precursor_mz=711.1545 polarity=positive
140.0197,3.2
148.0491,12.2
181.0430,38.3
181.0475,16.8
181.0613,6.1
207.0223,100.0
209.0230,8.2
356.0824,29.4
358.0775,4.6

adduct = [2M+H]+
formula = C16H13N5O3S
fragments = 207.0223 C9H7N2O2S+; 181.0430 C8H9N2OS+; 148.0491 C7H6N3O+
smiles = c1(NC(=O)c2sc3ncn(C)c(=O)c3c2C)ccc2[nH]c(=O)[nH]c2c1
instrument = Bruker timsTOF Pro 2
collision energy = 60 eV
ccs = 271.7
